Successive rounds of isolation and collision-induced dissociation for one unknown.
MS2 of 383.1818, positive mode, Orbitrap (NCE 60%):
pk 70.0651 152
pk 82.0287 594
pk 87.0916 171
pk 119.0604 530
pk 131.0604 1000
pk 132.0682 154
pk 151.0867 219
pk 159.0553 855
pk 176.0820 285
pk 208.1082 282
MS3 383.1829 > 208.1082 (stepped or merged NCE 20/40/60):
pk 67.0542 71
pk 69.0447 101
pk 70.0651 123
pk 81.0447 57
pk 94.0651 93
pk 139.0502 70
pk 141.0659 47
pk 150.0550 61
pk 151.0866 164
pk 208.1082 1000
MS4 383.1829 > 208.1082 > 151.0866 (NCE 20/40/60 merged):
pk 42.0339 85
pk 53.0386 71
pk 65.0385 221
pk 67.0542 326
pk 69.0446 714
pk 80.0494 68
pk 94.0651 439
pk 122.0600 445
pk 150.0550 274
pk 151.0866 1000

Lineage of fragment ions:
C19H23N6O3+ -(C9H9N3O)-> C10H14N3O2+ -(C2H3NO)-> C8H11N2O+
Question: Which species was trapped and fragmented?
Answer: [M+H]+
Question: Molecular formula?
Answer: C19H22N6O3
Question: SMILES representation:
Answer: Cn1c(N2CCC(NC(=O)Cn3cnc4ccccc43)C2)cc(=O)n(C)c1=O
